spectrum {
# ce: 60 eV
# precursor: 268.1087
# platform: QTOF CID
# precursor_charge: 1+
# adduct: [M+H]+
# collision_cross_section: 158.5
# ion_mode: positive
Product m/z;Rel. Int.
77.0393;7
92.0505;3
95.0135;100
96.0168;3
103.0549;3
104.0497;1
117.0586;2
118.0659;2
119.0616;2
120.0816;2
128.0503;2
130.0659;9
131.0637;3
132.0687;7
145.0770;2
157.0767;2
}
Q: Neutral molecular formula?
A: C15H13N3O2
Q: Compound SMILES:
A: Cc1cnn(-c2ccccc2)c1NC(=O)c1ccoc1
